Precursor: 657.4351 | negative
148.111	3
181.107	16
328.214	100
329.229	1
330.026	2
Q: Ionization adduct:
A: [2M-H]-
Q: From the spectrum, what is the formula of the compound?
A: C18H27N5O
Q: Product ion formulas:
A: 328.214 C18H26N5O-
Q: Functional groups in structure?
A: tertiary amine; pyridine
Q: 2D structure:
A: Cc1nc(C(C)C)ccc1CN(C)CC1OCCC1c1ncn[nH]1
Q: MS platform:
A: Bruker timsTOF Pro 2
Q: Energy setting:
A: 20/40/60 eV combined
